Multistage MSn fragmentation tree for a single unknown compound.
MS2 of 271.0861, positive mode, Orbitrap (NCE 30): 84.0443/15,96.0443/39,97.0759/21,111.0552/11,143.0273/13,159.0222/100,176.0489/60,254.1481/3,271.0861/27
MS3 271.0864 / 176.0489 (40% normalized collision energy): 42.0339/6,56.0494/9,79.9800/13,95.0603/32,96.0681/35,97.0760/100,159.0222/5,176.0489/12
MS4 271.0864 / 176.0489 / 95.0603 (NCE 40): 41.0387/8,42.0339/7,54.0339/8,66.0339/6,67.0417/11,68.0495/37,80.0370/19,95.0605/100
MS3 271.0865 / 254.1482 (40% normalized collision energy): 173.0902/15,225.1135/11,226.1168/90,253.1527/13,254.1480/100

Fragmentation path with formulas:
C10H15N4O3S+, minus C5H5NO gives C5H10N3O2S+, minus H3NO2S gives C5H7N2+
Q: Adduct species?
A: [M+H]+
Q: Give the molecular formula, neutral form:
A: C10H14N4O3S
Q: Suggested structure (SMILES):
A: Cc1nn(C)cc1S(=O)(=O)NCc1ocnc1C
